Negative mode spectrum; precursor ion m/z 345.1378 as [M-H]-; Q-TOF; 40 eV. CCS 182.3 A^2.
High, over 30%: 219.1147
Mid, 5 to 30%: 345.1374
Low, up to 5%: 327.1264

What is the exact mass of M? 346.1448
Determine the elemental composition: C19H23ClN2O2
Fragment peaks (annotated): 327.1264 C19H20ClN2O-, 219.1147 C12H15N2O2-
In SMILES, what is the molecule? Cc1ccc(C(=O)NC2(C(N)=O)C3CC4CC(C3)CC2C4)c(Cl)c1
